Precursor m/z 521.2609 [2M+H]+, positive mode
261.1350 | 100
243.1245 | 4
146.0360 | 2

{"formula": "C13H16N4O2", "groups": "amide, alcohol, benzene ring, pyrrolidine", "smiles": "CCC1(O)CCN(C(=O)c2ccc3[nH]nnc3c2)C1", "instrument": "Bruker timsTOF Pro 2", "collision_energy": "20 eV", "ccs": "228.3"}
